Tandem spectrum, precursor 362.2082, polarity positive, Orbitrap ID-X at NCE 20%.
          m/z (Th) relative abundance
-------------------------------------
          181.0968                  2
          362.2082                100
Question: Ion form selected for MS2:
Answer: [M+H]+
Question: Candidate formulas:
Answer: C14H30F3N3O2S (-0.4 ppm), C20H23N7 (-1.6 ppm), C16H31ClF3NO2 (+3.8 ppm), C17H24FN7O (-4.7 ppm); 20 CHNOPSFCl formulas within 5 ppm
Question: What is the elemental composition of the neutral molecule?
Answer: C20H23N7
Question: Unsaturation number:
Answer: 13
